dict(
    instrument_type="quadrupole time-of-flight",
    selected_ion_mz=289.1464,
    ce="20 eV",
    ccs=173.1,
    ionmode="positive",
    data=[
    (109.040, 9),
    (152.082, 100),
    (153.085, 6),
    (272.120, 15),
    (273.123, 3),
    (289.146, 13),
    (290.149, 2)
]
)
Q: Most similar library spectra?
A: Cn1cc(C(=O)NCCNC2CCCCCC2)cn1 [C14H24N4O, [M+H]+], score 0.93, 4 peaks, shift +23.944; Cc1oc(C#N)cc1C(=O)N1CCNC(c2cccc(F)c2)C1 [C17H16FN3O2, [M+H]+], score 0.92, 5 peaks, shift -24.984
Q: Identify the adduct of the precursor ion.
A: [M+H]+
Q: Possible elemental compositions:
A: C15H17FN4O (+1.7 ppm), C15H25FS2 (+3.3 ppm), C11H23ClF2N2O2 (-8.6 ppm), C9H22ClFN4O3 (+9.3 ppm); 23 CHNOPSFCl formulas within 10 ppm
Q: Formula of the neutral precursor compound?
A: C15H17FN4O
Q: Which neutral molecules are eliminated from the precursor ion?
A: H3N (ammonia) to 272.120
Q: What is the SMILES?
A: c1c(F)cccc1C1CNCCN1C(=O)c1ccnn1C
